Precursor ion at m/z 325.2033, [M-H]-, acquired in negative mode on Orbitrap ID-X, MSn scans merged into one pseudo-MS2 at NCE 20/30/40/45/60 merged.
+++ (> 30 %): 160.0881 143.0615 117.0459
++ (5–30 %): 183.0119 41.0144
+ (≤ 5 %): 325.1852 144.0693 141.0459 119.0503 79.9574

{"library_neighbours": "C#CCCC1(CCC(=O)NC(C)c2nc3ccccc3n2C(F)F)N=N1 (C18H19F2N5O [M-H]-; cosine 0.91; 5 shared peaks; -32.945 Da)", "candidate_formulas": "C19H26N4O (-0.3 ppm), C15H31FO6 (+0.3 ppm), C9H24F2N10O (+1.0 ppm), C12H23FN10 (+4.5 ppm); 11 CHNOPSFCl formulas within 5 ppm", "formula": "C19H26N4O", "fragments": "160.0881 C9H10N3-; 144.0693 C9H8N2-; 143.0615 C9H7N2-; 117.0459 C7H5N2-; 41.0144 CHN2-", "smiles": "CC(NC(=O)NC1CCC2CCCC2C1)c1nc2ccccc2[nH]1"}
